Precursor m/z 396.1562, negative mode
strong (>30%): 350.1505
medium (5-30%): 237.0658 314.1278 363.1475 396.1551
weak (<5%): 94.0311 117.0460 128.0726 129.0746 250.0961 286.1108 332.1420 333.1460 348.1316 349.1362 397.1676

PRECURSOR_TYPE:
[M+HCOO]-
What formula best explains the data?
C20H21N3O3
Assigned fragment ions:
350.1505 C20H20N3O3-; 314.1278 C20H16N3O-; 117.0460 C7H5N2-
What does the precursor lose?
CH2O2 (formic acid from the adduct) to 350.1505
In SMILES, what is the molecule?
O=C(c1ccc(-n2cnc3ccccc32)cc1)N1CCCC(O)(CO)C1
MS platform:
Bruker timsTOF Pro 2
CE:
20 eV
CCS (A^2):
194.3
